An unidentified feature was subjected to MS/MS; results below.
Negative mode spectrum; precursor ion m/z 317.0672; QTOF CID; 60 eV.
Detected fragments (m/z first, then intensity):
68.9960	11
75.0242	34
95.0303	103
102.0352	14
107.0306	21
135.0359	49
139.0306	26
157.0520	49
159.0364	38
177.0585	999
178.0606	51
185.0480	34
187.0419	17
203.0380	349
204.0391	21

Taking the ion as [M-H]-, the neutral mass is 317.0672 + 1.0073 = 318.0745 Da.
78 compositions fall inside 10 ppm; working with C12H10F4N4O2 (+1.5 ppm; RDBE 8).
Taking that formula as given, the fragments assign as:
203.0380 C9H4FN4O-, loss of C3H5F3O
185.0480 C6H6FN4O2-, loss of C6H3F3
177.0585 C8H6FN4-, loss of C4H3F3O2
157.0520 C8H5N4-, loss of C4H4F4O2
95.0303 C6H4F-, loss of C6H5F3N4O2
75.0242 C6H3-, loss of C6H6F4N4O2
Substructure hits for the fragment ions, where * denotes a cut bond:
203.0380 *C(=O)Nc1nc(-c2ccccc2F)n[nH]1
177.0585 *Nc1nc(-c2ccccc2F)n[nH]1
157.0520 *Nc1nc(-c2ccccc2*)n[nH]1
95.0303 *c1ccccc1F
The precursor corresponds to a C12H10F4N4O2 species with structure O=C(COCC(F)(F)F)Nc1nc(-c2ccccc2F)n[nH]1.
